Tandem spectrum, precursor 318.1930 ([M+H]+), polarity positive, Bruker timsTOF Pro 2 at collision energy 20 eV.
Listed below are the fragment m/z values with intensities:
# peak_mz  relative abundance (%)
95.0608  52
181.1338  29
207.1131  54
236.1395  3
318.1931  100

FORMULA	C16H23N5O2
SMILES	CCn1ccnc1C1OCCCC1C(=O)NCc1cncn1C
